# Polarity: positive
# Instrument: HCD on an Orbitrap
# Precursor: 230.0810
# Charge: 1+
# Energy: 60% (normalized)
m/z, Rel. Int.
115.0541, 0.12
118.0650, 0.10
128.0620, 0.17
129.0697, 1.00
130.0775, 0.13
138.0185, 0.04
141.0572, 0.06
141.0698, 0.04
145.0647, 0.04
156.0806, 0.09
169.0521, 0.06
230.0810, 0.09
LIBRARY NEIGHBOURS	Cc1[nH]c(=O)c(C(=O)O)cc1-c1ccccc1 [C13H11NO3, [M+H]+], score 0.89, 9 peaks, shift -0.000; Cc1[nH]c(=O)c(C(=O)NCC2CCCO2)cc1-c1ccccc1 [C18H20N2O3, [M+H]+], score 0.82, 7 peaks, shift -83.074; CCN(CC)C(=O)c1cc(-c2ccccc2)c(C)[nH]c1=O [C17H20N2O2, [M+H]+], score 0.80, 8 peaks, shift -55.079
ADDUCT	[M+H]+
FORMULA	C13H11NO3
FRAGMENTS	169.0521 C11H7NO+, 156.0806 C11H10N+, 141.0572 C10H7N+, 138.0185 C6H4NO3+
GROUPS	carboxylic acid; benzene ring; pyridine
SMILES	Cc1cccc(-c2ccc(C(=O)O)c(=O)[nH]2)c1
